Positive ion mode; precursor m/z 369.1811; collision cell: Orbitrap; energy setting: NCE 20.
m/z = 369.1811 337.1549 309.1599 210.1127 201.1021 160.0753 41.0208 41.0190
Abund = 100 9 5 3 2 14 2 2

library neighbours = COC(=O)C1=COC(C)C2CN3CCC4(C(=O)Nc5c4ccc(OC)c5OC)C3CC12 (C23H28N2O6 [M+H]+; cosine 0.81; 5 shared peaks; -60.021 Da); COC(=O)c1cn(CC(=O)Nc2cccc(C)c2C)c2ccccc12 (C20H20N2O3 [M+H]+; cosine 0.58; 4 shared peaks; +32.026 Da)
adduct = [M+H]+
neutral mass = 368.1736
formula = C21H24N2O4
class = Organoheterocyclic compounds > Indolizidines
smiles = COC(=O)C1=COC(C)C2CN3CCC4(C(=O)Nc5ccccc54)C3CC12
name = Mitraphylline
main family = Rubiaceae
